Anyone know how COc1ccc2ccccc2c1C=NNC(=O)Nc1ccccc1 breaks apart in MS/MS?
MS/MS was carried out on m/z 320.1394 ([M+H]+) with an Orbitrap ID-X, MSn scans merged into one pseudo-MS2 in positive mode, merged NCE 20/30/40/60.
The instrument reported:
s, >30%:
141.057 [C10H7N+]	169.052 [C11H7NO+]	169.076 [C11H9N2+]	184.076 [C12H10NO+]	201.102 [C12H13N2O+]	227.082 [C13H11N2O2+]	320.140 [C19H18N3O2+]
m, 5-30%:
94.065 [C6H8N+]	114.046 [C9H6+]	115.054 [C9H7+]	154.065 [C11H8N+]	185.083 [C12H11NO+]
